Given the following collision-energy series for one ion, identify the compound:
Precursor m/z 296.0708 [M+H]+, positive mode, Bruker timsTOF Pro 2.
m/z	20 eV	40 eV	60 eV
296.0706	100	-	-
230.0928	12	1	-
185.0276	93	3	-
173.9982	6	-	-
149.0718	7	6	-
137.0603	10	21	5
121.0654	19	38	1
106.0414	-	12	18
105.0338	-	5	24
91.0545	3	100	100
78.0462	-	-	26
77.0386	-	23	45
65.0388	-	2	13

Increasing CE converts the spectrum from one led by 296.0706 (C12H14N3O4S+) to one led by 91.0545 (C7H7+).
1. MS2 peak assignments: 185.0276 C8H9O3S+; 121.0654 C8H9O+; 105.0338 C7H5O+; 91.0545 C7H7+; 78.0462 C6H6+; 77.0386 C6H5+
2. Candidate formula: C12H13N3O4S
3. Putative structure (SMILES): COc1ccc(S(=O)(=O)Nc2ccc(O)nn2)cc1C
4. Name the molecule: N-(6-hydroxypyridazin-3-yl)-4-methoxy-3-methylbenzene-1-sulfonamide
